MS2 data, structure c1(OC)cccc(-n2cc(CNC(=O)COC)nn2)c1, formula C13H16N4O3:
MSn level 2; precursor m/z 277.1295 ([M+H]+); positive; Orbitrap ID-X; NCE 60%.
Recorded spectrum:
Dominant [30-100%]: 117.0570, 145.0521 | Intermediate [5-30%]: 90.0461 [C7H6+], 95.0488 [C6H7O+], 103.0539, 130.0650, 146.0598, 160.0756 | Minor [0-5%]: 45.0333 [C2H5O+], 77.0383 [C6H5+], 91.0539 [C7H7+], 105.0445, 125.0595, 128.0493, 133.0647
